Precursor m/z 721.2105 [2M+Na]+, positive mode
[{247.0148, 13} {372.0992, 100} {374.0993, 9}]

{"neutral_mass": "349.1096", "formula": "C16H19N3O4S", "groups": "carboxylic acid; amide; thiophene", "smiles": "O=C(CCc1nc(-c2cccs2)no1)NC1(C(=O)O)CCCCC1", "name": "1-{3-[3-(thiophen-2-yl)-1,2,4-oxadiazol-5-yl]propanamido}cyclohexane-1-carboxylic acid", "instrument": "Bruker timsTOF Pro 2", "collision_energy": "40 eV", "ccs": "251.8"}
